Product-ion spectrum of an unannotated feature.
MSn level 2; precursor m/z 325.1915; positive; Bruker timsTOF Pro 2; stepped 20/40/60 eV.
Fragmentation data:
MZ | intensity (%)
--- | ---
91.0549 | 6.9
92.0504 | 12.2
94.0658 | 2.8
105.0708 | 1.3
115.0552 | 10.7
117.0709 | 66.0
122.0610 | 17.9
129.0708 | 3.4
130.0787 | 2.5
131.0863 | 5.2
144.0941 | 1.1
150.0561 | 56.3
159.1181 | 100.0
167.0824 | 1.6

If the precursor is [M+H]+, then M = 325.1915 - 1.0073 = 324.1842 Da.
Against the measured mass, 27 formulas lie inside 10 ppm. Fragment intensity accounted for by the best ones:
C20H24N2O2 +1.4 ppm, 100%
C17H25FN2O3 -2.2 ppm, 100%
C17H28N2O2S -9.0 ppm, 100%
Tie-break: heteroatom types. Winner C20H24N2O2 (+1.4 ppm, RDBE 10); runner-up C17H25FN2O3 needs more element kinds.
Reading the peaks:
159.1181 C12H15+, loss of C8H10N2O2
150.0561 C8H8NO2+, loss of C12H17N
131.0863 C10H11+, loss of C10H14N2O2
129.0708 C10H9+, loss of C10H16N2O2
122.0610 C7H8NO+, loss of C13H17NO
117.0709 C9H9+, loss of C11H16N2O2
115.0552 C9H7+, loss of C11H18N2O2
92.0504 C6H6N+, loss of C14H19NO2
91.0549 C7H7+, loss of C13H18N2O2; benzyl/tropylium
Solution: N-(2,2-dimethyl-1,2,3,4-tetrahydronaphthalen-1-yl)-2-(3-methyl-2-oxo-1,2-dihydropyridin-1-yl)acetamide (C20H24N2O2), SMILES Cc1cccn(CC(=O)NC2c3ccccc3CCC2(C)C)c1=O.
